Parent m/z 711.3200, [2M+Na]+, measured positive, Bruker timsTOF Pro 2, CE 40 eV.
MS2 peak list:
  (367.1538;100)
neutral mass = 344.1649
formula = C18H21FN4O2
precursor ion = C36H42F2N8NaO4+
fragments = 367.1538 C18H21FN4NaO2+
